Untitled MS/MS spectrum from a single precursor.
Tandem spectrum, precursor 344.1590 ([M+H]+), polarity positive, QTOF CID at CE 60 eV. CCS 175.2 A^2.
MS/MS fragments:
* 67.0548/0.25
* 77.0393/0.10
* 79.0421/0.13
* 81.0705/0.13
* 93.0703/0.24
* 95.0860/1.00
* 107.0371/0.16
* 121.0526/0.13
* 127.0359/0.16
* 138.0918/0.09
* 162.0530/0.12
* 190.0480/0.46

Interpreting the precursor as [M+H]+ gives M = 344.1590 - 1.0073, i.e. 343.1517 Da.
Elemental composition C16H20F3N3O2 (+2.8 ppm, RDBE 7), picked from 52 formulas within 10 ppm.
Breaking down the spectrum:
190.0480 C8H7F3NO+, loss of C8H14N2O
121.0526 C7H7NO+, loss of C9H14F3N2O
107.0371 C6H5NO+, loss of C10H16F3N2O
95.0860 C7H11+, loss of C9H10F3N3O2
93.0703 C7H9+, loss of C9H12F3N3O2
81.0705 C6H9+, loss of C10H12F3N3O2
67.0548 C5H7+, loss of C11H14F3N3O2
The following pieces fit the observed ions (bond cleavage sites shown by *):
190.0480 *Cc1cccc(OCC(F)(F)F)n1
121.0526 *COc1cccc(C*)n1
95.0860 *CCC1CCCC1*
93.0703 *CCC1CCCC1*
Spectrum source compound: O=C(NCc1cccc(OCC(F)(F)F)n1)N1CCC2CCCC21, C16H20F3N3O2.
